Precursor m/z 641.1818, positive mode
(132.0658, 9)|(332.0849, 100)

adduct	[2M+Na]+
formula	C14H16FN3O2S
instrument	Bruker timsTOF Pro 2
collision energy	40 eV
